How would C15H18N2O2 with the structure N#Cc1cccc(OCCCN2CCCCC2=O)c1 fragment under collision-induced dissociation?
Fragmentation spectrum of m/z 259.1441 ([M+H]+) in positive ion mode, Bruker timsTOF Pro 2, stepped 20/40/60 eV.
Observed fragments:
mass/charge | 70.0648 | 82.0645 | 84.0803 | 102.0337 | 112.0757 | 112.1121 | 140.1072 | 259.1445
Intensity | 2 | 3 | 73 | 2 | 51 | 4 | 100 | 37
CCS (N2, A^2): 165.0
